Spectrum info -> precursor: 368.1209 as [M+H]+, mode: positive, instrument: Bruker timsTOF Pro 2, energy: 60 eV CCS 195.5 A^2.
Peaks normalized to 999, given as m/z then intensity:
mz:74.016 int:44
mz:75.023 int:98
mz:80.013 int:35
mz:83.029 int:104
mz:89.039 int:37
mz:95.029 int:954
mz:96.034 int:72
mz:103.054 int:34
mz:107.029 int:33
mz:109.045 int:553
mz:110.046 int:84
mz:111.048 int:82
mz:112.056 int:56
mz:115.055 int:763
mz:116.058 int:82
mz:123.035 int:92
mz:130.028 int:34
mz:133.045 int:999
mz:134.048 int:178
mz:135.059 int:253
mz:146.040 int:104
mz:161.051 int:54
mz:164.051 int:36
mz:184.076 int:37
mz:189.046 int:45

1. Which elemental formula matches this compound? C20H15F2N3O2
2. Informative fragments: 109.045 = fluorobenzyl
3. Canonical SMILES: O=C(NC1CC1c1cccc(F)c1)c1ccc(=O)n(-c2ccc(F)cc2)n1
